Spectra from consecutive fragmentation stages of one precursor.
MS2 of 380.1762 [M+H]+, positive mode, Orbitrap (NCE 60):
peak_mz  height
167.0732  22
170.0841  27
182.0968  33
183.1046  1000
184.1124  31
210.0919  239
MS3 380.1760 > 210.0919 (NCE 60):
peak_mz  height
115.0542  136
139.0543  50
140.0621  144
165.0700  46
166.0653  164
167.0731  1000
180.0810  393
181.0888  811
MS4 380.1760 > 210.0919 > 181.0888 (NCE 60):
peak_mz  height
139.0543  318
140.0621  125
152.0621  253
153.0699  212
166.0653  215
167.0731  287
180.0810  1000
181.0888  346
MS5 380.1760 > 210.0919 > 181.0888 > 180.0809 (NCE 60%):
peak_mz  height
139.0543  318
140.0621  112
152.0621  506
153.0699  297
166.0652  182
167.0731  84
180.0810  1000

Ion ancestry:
C25H22N3O+ -(C11H10N2)-> C14H12NO+ -(CHO)-> C13H11N+ -(H)-> C13H10N+
1. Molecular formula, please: C25H21N3O
2. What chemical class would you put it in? Phenylpyridines
3. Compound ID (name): Wnt-C59
4. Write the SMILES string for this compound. Cc1cc(-c2ccc(CC(=O)Nc3ccc(-c4cccnc4)cc3)cc2)ccn1
